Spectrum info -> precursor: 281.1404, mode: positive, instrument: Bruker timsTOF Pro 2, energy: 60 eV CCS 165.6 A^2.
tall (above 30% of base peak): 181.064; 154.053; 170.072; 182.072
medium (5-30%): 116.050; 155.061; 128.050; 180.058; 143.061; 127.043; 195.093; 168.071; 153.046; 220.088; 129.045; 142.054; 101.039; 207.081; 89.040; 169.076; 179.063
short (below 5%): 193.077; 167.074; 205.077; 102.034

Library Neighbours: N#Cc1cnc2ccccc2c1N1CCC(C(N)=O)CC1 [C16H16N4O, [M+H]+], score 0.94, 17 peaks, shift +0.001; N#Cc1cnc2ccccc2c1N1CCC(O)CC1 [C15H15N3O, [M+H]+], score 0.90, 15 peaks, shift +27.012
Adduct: [M+H]+
Formula: C16H16N4O
Fragments: 182.072 C11H8N3+, 170.072 C10H8N3+, 154.053 C10H6N2+
Smiles: N#Cc1cnc2ccccc2c1N1CCC(CC(N)=O)C1
